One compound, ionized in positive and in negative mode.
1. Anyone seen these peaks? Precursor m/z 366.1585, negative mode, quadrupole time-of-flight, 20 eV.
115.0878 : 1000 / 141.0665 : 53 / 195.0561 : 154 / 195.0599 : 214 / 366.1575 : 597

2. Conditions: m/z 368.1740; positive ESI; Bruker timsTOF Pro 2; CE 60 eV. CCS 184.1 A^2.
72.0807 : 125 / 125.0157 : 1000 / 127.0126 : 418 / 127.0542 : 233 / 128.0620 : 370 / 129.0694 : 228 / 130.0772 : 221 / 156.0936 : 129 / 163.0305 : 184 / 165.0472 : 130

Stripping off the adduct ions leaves 367.1658 from 366.1585 as [M-H]-; 367.1667 from 368.1740 as [M+H]+.
1. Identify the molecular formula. C18H26ClN3O3
2. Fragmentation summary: from the [M+H]+ precursor, 130.0772 C10H10+; 129.0694 C10H9+; 128.0620 C10H8+; 127.0542 C10H7+; 125.0157 C7H6Cl+
3. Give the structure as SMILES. CCNC(=O)C(C)NC(=O)NCC1(c2cccc(Cl)c2)CCOCC1
